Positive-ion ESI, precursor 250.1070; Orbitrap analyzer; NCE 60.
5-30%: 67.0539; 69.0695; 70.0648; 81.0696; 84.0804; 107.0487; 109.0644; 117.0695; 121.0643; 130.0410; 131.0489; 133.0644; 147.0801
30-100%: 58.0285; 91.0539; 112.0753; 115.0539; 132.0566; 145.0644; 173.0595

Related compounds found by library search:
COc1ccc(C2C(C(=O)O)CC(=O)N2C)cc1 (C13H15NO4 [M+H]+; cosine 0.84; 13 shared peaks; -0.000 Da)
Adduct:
[M+H]+
Q: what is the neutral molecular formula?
C13H15NO4
Which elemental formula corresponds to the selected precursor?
C13H16NO4+
What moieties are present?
carboxylic acid; lactam; methoxy; benzene ring
Annotation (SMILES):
COc1cccc(C2C(C(=O)O)CC(=O)N2C)c1
Q: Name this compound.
2-(3-methoxyphenyl)-1-methyl-5-oxopyrrolidine-3-carboxylic acid
